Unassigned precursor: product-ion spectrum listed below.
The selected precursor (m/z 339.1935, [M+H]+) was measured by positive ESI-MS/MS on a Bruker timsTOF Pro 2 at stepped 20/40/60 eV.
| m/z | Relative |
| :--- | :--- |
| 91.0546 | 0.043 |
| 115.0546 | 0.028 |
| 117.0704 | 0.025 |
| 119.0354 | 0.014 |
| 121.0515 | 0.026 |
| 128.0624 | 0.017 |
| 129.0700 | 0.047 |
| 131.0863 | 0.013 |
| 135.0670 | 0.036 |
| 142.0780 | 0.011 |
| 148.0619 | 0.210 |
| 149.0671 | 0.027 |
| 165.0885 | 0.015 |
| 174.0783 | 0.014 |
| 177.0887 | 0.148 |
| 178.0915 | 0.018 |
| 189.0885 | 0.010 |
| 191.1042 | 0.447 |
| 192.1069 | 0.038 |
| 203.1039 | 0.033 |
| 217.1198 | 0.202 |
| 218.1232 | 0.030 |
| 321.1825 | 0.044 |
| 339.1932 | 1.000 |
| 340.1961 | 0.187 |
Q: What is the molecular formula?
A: C18H22N6O
Q: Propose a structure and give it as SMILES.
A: Cn1ncc2c(N)nc(N3CCC(c4ccccc4)C(CO)C3)nc21
